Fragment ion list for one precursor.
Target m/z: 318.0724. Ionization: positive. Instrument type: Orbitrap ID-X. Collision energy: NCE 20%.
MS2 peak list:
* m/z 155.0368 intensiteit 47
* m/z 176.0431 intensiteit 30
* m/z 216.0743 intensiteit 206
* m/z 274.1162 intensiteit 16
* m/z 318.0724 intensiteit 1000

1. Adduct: [M+H]+
2. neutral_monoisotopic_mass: 317.0655
3. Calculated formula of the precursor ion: C12H12ClF3N5+
4. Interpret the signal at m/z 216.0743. C9H9F3N3+
5. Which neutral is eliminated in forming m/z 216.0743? C3H3ClN2
6. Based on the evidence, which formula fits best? C12H11ClF3N5
7. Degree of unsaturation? 8
8. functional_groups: pyrazole, pyrimidine, trifluoromethyl, aryl chloride
9. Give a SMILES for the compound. FC(F)(F)c1cc(N2CC(Cn3cc(Cl)cn3)C2)ncn1
